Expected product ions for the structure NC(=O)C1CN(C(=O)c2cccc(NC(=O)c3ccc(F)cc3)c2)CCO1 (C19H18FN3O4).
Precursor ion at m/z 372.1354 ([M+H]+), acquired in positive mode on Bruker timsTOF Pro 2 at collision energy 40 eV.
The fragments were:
# MAJOR [above 30% of base peak]
242.062	123.025
# MODERATE [5-30%]
214.066	188.051
# MINOR [below 5%]
196.055	186.072	95.029	94.029
